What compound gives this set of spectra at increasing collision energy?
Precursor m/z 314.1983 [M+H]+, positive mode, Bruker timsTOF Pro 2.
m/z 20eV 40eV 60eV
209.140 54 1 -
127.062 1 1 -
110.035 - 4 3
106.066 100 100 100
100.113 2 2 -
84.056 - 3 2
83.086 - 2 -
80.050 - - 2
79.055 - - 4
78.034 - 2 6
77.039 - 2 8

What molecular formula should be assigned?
C17H23N5O
Best-matching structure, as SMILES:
O=C(NCC1CCCC1)Nc1ccn(CCc2ccncc2)n1
